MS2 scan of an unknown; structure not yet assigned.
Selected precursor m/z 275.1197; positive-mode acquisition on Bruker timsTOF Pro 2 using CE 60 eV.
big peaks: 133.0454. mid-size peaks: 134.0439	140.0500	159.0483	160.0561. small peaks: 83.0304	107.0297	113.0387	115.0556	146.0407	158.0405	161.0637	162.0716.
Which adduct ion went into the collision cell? [M+H]+. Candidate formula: C15H15FN2O2. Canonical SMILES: Cc1nc2cc(F)ccc2cc1C(=O)N1CCC(O)C1.
